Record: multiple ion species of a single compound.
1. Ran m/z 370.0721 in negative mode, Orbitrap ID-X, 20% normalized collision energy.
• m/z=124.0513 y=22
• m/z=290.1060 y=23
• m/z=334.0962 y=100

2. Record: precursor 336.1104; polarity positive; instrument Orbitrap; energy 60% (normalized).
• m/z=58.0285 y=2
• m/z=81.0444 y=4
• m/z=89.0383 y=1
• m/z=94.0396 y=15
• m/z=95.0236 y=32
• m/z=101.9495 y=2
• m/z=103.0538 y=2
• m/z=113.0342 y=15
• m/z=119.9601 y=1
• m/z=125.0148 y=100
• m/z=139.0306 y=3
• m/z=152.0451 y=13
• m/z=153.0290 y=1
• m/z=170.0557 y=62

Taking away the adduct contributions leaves 335.1027 from 370.0721 as [M+Cl]-, 335.1031 from 336.1104 as [M+H]+.
Formula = C16H18ClN3O3
Fragments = from the [M+Cl]- precursor, 334.0962 C16H17ClN3O3-; 290.1060 C15H17ClN3O-; 124.0513 C5H6N3O-
Smiles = CC(C)(Cc1ccccc1Cl)NC(=O)Cn1ccc(C(=O)O)n1
